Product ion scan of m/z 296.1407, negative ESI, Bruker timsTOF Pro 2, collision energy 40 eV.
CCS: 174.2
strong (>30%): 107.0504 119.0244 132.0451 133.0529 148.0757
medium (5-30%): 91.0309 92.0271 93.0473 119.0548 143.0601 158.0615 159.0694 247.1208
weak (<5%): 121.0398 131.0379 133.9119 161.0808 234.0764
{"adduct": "[M-H]-", "candidate_formulas": "C17H19N3O2 (+0.8 ppm), C12H22F3N3S (-2.3 ppm), C14H23ClF3N (+2.9 ppm), C11H24ClN3O4 (+8.2 ppm), C13H25ClFNO3 (-9.2 ppm); 23 CHNOPSFCl formulas within 10 ppm", "formula": "C17H19N3O2", "fragments": "159.0694 C10H9NO-; 158.0615 C10H8NO-; 148.0757 C9H10NO-; 133.0529 C8H7NO-; 132.0451 C8H6NO-; 119.0244 C6H3N2O-; 107.0504 C7H7O-; 91.0309 C5H3N2-", "smiles": "COc1cccc(C2CCCN2C(=O)Nc2cccnc2)c1", "name": "2-(3-methoxyphenyl)-N-(pyridin-3-yl)pyrrolidine-1-carboxamide"}
